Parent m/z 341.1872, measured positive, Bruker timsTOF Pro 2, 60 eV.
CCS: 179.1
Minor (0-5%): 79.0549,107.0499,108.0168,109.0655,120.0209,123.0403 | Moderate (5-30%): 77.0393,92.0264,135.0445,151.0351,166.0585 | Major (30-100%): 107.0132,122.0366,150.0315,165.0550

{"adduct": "[M+H]+", "formula": "C20H24N2O3", "smiles": "COc1cccc(OC)c1C(=O)N1CCCC(Nc2ccccc2)C1"}
